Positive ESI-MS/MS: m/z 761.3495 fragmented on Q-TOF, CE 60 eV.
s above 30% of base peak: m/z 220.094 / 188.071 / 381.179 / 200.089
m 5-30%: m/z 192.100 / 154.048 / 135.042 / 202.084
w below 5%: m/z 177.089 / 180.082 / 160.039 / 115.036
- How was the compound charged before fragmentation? [2M+H]+
- Molecular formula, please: C20H23F3N2O2
- Translate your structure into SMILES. CCOc1ccc2cc(C(=O)N3CCC(C(F)(F)F)C4(CCC4)C3)[nH]c2c1
